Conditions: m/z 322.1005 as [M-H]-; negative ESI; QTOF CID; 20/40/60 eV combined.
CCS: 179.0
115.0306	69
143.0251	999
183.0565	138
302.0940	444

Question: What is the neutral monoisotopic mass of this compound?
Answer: 323.1070
Question: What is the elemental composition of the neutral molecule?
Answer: C18H14FN3O2
Question: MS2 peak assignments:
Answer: 302.0940 C18H12N3O2-; 183.0565 C11H7N2O-; 143.0251 C8H3N2O-; 115.0306 C7H3N2-
Question: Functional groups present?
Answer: amide, lactam, nitrile, benzene ring, aryl fluoride
Question: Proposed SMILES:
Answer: N#Cc1ccc(F)c(NC(=O)C2CC(=O)N(c3ccccc3)C2)c1
